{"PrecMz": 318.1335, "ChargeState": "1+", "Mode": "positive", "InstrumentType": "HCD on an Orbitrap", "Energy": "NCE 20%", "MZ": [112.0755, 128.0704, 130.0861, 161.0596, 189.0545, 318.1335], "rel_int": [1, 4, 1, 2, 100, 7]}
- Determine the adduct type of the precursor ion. [M+H]+
- Based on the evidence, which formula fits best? C17H19NO5
- Suggested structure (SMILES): COc1ccc2c(c1)C=C(C(=O)N1CCC(C(=O)O)CC1)CO2
